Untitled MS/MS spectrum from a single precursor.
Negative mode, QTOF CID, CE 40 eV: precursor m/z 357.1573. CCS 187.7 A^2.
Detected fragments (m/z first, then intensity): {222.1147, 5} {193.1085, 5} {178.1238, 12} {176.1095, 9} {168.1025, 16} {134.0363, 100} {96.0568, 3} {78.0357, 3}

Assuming [M+HCOO]-, subtracting the adduct gives 357.1573 - 44.9982 = 312.1591 Da for the neutral.
10 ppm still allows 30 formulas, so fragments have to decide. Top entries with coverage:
C10H20N10S -0.7 ppm, 100%
C17H20N4O2 +1.5 ppm, 100%
C14H21FN4O3 -2.2 ppm, 100%
C12H21ClN8 +4.3 ppm, 100%
The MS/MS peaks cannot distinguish C17H20N4O2 from C10H20N10S. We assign C17H20N4O2 (+1.5 ppm error, RDBE 10).
Fragment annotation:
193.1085 C9H13N4O-, loss of C9H8O3
178.1238 C11H16NO-, loss of C7H5N3O3
176.1095 C11H14NO-, loss of C7H7N3O3
134.0363 C6H4N3O-, loss of C12H17NO3
78.0357 C5H4N-, loss of C13H17N3O4
Fragment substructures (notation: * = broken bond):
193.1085 *N1CCCC1C(=O)Nc1cc(C)n[nH]1
178.1238 *CCCN(*)C(=O)Cc1ccccc1
176.1095 *CCCN(*)C(=O)Cc1ccccc1
134.0363 *C(*)C(=O)Nc1cc(C)n[nH]1
Verdict: N-(3-methyl-1H-pyrazol-5-yl)-1-(2-phenylacetyl)pyrrolidine-2-carboxamide, formula C17H20N4O2, SMILES Cc1cc(NC(=O)C2CCCN2C(=O)Cc2ccccc2)[nH]n1.
